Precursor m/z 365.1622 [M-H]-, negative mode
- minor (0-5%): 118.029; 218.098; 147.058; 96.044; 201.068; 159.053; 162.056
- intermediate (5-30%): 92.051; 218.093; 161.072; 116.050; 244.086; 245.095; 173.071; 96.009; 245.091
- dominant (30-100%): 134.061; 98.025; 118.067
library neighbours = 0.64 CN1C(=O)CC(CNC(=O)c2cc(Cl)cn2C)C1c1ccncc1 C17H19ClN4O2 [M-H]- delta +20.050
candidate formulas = C14H27ClF4N2O2 (-0.7 ppm), C20H22N4O3 (+0.8 ppm), C18H24F2N4S (+1.4 ppm), C18H27N2O4P (-3.7 ppm), C14H26F4O6 (+8.0 ppm); 65 CHNOPSFCl formulas within 10 ppm
formula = C20H22N4O3
precursor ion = C20H21N4O3-
name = rac-(2R,3R)-N-[(4-acetamidophenyl)methyl]-1-methyl-5-oxo-2-(pyridin-3-yl)pyrrolidine-3-carboxamide
smiles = CC(=O)Nc1ccc(CNC(=O)C2CC(=O)N(C)C2c2cccnc2)cc1
instrument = Bruker timsTOF Pro 2
collision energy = 40 eV
ccs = 197.4
